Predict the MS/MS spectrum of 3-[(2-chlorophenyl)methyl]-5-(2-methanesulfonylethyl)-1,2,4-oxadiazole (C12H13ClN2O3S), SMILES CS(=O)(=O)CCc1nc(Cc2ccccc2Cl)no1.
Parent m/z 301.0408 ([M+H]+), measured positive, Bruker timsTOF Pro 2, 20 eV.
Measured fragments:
125.016 46 C7H6Cl+
167.038 26 C8H8ClN2+
221.048 100 C11H10ClN2O+
301.042 8 C12H14ClN2O3S+
Ion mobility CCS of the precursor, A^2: 160.7
